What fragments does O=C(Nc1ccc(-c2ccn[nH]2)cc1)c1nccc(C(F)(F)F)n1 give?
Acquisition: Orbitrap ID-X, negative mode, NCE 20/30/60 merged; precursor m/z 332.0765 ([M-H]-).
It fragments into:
41.9979 20 CNO-
50.0029 90
68.9949 52
77.0137 84
147.0163 121
184.0500 999
332.0743 381
